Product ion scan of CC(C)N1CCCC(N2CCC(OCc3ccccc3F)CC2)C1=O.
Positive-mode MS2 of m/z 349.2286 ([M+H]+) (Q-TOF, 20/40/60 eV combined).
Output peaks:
large, >30%: m/z 349.2295 / 112.1126
medium, 5-30%: m/z 109.0451 / 262.1607 / 223.1813 / 70.0652 / 169.1342 / 136.1128 / 110.0968 / 114.1282 / 82.0653
small, <5%: m/z 108.0811 / 124.1125 / 84.0809 / 126.0916 / 195.1861
Collision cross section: 187.9
